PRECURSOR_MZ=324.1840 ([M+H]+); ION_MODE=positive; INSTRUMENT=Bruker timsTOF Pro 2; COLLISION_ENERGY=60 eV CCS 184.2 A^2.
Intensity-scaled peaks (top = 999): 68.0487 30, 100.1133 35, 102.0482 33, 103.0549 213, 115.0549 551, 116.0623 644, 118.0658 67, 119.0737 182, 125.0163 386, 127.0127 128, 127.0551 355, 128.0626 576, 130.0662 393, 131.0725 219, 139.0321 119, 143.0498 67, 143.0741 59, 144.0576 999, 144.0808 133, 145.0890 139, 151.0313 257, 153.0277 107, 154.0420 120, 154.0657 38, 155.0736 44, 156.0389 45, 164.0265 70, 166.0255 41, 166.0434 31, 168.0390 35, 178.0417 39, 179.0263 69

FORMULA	C17H26ClN3O
SMILES	C1NCC(C(=O)NCC(N)(CC)CC)C1c1ccc(Cl)cc1
